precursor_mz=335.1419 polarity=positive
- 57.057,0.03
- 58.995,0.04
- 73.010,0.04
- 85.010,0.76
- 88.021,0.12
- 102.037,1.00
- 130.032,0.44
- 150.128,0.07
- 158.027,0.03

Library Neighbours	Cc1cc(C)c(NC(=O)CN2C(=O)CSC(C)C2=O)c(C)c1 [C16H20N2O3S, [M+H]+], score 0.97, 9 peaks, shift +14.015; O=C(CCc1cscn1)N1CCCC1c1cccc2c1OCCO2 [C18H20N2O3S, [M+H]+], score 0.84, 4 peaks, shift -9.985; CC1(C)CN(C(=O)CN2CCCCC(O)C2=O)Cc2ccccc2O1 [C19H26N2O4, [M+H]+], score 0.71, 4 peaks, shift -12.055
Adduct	[M+H]+
Candidate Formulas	C20H18F4 (+0.5 ppm), C17H22N2O3S (-1.5 ppm), C25H18O (-3.4 ppm), C12H25F3N2OS2 (-4.2 ppm), C17H20ClFN4 (-4.3 ppm); 34 CHNOPSFCl formulas within 5 ppm
Formula	C17H22N2O3S
Fragments	150.128 C10H16N+; 130.032 C5H8NOS+; 102.037 C4H8NS+; 88.021 C3H6NS+; 85.010 C4H5S+
Smiles	CCCCc1ccc(NC(=O)CN2C(=O)CSC(C)C2=O)cc1
Instrument	Orbitrap ID-X
Collision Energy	60% (normalized)
